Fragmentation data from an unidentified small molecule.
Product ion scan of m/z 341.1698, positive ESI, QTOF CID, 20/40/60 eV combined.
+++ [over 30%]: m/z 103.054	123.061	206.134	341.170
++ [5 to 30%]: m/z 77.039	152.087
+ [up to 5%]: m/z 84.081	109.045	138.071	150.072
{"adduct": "[M+H]+", "fragments": "206.134 C13H17FN+; 123.061 C8H8F+; 103.054 C8H7+", "formula": "C17H25FN2O2S", "smiles": "O=S1(=O)CCN(C2CCN(CCc3ccccc3F)CC2)CC1"}
